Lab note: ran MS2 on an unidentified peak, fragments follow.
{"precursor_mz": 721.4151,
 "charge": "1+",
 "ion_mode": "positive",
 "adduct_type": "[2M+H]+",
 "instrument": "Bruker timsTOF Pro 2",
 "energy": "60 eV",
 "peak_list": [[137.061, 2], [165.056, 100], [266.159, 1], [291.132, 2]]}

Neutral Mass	360.2049
Precursor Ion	C40H57N4O8+
Fragments	165.056 C9H9O3+
Formula	C20H28N2O4
Rdbe	8
Groups	amide; methoxy; benzene ring; piperidine
Smiles	COc1ccc(C(=O)N2CCC(NC(=O)C(C)C3CC3)CC2)cc1OC
Name	2-cyclopropyl-N-[1-(3,4-dimethoxybenzoyl)piperidin-4-yl]propanamide
